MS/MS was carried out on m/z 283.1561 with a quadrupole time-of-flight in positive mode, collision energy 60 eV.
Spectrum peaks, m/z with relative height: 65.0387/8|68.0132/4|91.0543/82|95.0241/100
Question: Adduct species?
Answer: [M+H]+
Question: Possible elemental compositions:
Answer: C16H18N4O (+2.7 ppm), C16H26S2 (+4.4 ppm), C15H22O5 (+7.4 ppm), C13H24F2O2S (+8.2 ppm), C13H22N4OS (-9.2 ppm); 19 CHNOPSFCl formulas within 10 ppm
Question: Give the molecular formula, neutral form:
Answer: C16H18N4O
Question: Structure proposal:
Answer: CC(C)Cn1cc(-c2nc(Cc3ccccc3)no2)cn1
